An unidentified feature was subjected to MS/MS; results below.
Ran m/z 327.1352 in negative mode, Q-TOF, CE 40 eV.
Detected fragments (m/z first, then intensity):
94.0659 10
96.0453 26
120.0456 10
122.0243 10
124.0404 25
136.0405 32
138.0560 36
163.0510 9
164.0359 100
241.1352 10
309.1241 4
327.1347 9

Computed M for [M-H]-: 327.1352 + 1.0073 = 328.1425
The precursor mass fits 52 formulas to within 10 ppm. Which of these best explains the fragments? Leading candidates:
C18H20N2O4 +0.5 ppm, 100%
C11H20N8O2S -1.6 ppm, 100%
C15H21FN2O5 -3.0 ppm, 100%
Parsimony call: C18H20N2O4 (+0.5 ppm, RDBE 10) beats C11H20N8O2S, which covers the fragments equally but needs more heteroatom kinds.
Interpreting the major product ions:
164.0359 C8H6NO3-, loss of C10H13NO
138.0560 C7H8NO2-, loss of C11H11NO2
136.0405 C7H6NO2-, loss of C11H13NO2
124.0404 C6H6NO2-, loss of C12H13NO2
96.0453 C5H6NO-, loss of C13H13NO3
Proposed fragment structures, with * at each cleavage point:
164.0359 *C(=O)Cn1c(C)cc(O)cc1=O
138.0560 *Cn1c(C)cc(O)cc1=O
136.0405 *Cn1c(C)cc(O)cc1=O
124.0404 *n1c(C)cc(O)cc1=O
The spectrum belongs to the C18H20N2O4 compound Cc1cc(O)cc(=O)n1CC(=O)NC1c2ccccc2CCC1O.
